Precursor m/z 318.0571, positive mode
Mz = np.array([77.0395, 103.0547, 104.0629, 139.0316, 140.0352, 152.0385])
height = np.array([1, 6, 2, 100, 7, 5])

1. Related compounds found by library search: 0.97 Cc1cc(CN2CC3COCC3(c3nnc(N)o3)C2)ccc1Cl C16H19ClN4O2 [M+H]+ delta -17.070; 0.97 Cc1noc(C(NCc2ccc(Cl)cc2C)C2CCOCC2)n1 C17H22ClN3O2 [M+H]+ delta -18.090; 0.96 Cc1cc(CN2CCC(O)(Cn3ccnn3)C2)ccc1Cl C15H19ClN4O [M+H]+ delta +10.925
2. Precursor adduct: [M+H]+
3. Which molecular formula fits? C13H16ClNO4S
4. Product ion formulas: 152.0385 C4H10NO3S+, 139.0316 C8H8Cl+, 103.0547 C8H7+
5. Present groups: amide, sulfone, alcohol, benzene ring, aryl chloride
6. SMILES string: c1cc(CC(=O)NC2CS(=O)(=O)CC2O)c(Cl)cc1C
7. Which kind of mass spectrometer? Bruker timsTOF Pro 2
8. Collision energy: 40 eV
9. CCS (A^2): 169.4
